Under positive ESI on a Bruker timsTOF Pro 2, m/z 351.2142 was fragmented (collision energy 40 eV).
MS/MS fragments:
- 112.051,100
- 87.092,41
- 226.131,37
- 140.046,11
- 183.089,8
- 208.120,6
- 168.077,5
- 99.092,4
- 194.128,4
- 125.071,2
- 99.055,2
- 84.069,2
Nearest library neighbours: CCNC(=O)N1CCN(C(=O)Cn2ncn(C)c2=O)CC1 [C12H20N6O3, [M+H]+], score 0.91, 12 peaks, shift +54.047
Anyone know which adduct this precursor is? [M+H]+
Which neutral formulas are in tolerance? C16H26N6O3 (+0.8 ppm), C11H26F4N6O2 (+4.5 ppm), C16H29ClF2N4 (+5.8 ppm), C20H30O5 (-6.9 ppm); 30 CHNOPSFCl formulas within 10 ppm
Give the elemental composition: C16H26N6O3
Major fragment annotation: 226.131 C9H16N5O2+, 112.051 C4H6N3O+, 87.092 C4H11N2+
Report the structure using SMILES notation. Cn1cnn(CC(=O)N2CCN(C(=O)NC3CCCCC3)CC2)c1=O
Substance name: N-cyclohexyl-4-[2-(4-methyl-5-oxo-4,5-dihydro-1H-1,2,4-triazol-1-yl)acetyl]piperazine-1-carboxamide
